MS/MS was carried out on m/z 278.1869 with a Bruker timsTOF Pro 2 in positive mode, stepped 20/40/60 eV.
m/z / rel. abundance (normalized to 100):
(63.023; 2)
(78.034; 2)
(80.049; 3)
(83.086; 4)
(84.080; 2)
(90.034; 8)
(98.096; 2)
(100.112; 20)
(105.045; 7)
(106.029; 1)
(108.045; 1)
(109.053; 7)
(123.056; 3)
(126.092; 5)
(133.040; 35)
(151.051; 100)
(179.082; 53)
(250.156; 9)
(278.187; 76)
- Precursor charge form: [M+H]+
- Exact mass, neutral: 277.1790
- Composition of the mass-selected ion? C15H24N3O2+
- Fragment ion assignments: 250.156 C13H20N3O2+; 179.082 C9H11N2O2+; 151.051 C7H7N2O2+; 133.040 C7H5N2O+; 109.053 C6H7NO+; 105.045 C6H5N2+; 100.112 C6H14N+; 90.034 C6H4N+
- The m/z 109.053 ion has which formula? C6H7NO+
- What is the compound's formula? C15H23N3O2
- In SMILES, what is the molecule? CCOc1cc(CNC(=O)N2CCCC(C)C2)ccn1
